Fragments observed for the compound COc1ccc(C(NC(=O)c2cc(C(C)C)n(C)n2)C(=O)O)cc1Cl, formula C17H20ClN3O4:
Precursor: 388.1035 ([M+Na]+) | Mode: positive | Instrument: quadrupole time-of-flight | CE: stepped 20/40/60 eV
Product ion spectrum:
Big peaks [30-100%]: 388.103 [C17H20ClN3NaO4+]	190.096 [C8H13N3NaO+] | Mid-size peaks [5-30%]: 220.998 [C9H7ClNaO3+]	191.080	191.075
